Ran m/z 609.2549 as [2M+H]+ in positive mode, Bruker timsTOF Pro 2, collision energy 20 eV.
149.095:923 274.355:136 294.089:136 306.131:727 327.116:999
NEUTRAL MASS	304.1245
FORMULA	C16H20N2O2S
FRAGMENTS	149.095 C10H13O+
SMILES	COc1ccc(CC(C)N(C)C(=O)c2scnc2C)cc1
NAME	N-[1-(4-methoxyphenyl)propan-2-yl]-N,4-dimethyl-1,3-thiazole-5-carboxamide
